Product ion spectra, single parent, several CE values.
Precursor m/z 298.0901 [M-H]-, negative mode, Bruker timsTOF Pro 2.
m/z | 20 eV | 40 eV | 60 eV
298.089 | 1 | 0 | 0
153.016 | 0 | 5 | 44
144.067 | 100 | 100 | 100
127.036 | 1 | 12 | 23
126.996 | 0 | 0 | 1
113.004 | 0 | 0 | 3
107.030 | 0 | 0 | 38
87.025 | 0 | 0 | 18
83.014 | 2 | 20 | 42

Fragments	153.016 C8H3F2O-, 144.067 C6H10NO3-, 127.036 C7H5F2-, 107.030 C7H4F-, 83.014 C4H3O2-
Formula	C14H15F2NO4
Smiles	O=C(O)CC1COCCN1C(=O)Cc1ccc(F)c(F)c1
